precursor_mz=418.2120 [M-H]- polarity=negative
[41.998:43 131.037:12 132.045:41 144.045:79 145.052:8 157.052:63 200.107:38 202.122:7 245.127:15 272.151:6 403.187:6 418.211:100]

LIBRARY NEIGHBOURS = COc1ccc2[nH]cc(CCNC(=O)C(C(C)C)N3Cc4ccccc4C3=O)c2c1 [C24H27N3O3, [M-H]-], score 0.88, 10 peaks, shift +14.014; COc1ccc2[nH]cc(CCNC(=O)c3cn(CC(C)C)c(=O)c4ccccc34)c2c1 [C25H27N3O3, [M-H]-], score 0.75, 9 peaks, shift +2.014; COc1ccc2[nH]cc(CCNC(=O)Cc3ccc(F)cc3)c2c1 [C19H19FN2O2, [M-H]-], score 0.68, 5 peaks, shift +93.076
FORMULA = C25H29N3O3
PRECURSOR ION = C25H28N3O3-
RDBE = 13
CLASS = Organic acids and derivatives > Carboxylic acids and derivatives
SMILES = COc1ccc2[nH]cc(CCNC(=O)C(CC(C)C)N3Cc4ccccc4C3=O)c2c1
NAME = EiM08-27871
INSTRUMENT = Orbitrap ID-X, MSn scans merged into one pseudo-MS2
COLLISION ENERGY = NCE 20/40/45/60 merged
